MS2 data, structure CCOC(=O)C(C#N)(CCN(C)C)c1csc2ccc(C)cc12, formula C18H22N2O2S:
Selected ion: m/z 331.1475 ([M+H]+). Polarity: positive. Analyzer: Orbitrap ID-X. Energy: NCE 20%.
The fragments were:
mz  Relative intensity  ion
175.0576  2
214.0685  2  C13H12NS+
231.0473  27  C13H11O2S+
258.0581  13  C14H12NO2S+
259.1263  4  C15H19N2S+
286.0895  3  C16H16NO2S+
331.1470  100  C18H23N2O2S+
